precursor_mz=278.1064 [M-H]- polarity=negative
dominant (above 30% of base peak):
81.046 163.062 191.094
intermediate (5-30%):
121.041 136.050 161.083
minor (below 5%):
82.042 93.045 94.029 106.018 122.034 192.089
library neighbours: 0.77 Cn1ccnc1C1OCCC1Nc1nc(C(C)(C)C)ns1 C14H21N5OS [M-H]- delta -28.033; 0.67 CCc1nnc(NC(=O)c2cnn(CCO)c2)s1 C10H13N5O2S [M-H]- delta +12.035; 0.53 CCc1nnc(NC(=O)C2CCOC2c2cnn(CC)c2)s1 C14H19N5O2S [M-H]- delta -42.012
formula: C12H17N5OS
smiles: CCc1nsc(NC2CCOC2c2cnn(C)c2)n1
instrument: Bruker timsTOF Pro 2
collision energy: 40 eV
ccs: 167.0
